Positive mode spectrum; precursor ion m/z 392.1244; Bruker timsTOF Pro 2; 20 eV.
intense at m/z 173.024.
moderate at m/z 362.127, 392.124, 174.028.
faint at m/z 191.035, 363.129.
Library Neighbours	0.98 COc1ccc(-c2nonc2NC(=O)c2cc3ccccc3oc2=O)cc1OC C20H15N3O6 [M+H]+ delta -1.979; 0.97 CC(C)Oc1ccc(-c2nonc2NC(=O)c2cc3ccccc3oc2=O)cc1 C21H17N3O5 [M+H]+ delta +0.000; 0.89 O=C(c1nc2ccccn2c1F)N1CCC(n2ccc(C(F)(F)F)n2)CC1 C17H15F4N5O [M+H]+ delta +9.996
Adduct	[M+H]+
Candidate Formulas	C21H17N3O5 (+0.8 ppm), C18H18FN3O6 (-2.1 ppm), C24H22ClNS (+2.5 ppm), C20H22ClNO5 (-3.9 ppm); 145 CHNOPSFCl formulas within 10 ppm
Formula	C21H17N3O5
Fragments	173.024 C10H5O3+
Groups	amide; benzene ring
Smiles	CCCOc1ccc(-c2nonc2NC(=O)c2cc3ccccc3oc2=O)cc1
